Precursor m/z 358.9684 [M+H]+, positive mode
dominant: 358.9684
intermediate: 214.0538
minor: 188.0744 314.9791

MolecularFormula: C12H8FIN2O2
MS2 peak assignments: 314.9791 C11H9FIN2+, 214.0538 C12H7FN2O+
Structural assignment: O=C(O)c1ccncc1Nc1ccc(I)cc1F
Which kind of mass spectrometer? Orbitrap ID-X
CE: NCE 20
